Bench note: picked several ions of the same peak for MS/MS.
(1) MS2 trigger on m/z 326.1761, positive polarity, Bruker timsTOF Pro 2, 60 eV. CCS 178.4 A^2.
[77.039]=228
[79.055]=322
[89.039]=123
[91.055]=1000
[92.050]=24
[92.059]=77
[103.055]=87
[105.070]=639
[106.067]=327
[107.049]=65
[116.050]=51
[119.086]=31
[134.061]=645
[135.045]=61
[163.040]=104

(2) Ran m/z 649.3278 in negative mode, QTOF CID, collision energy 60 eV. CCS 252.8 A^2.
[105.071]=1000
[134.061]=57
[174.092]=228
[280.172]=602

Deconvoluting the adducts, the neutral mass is 325.1688 from 326.1761 as [M+H]+, 325.1675 from 649.3278 as [2M-H]-.
Which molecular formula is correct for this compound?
C20H23NO3
MS2 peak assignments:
from the [2M-H]- precursor, 280.172 C19H22NO-, 174.092 C11H12NO-, 134.061 C8H8NO-, 105.071 C8H9-
Proposed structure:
Cc1ccccc1CC(C)(C)NC(=O)c1cccc(CC(=O)O)c1
Compound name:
2-(3-{[2-methyl-1-(2-methylphenyl)propan-2-yl]carbamoyl}phenyl)acetic acid
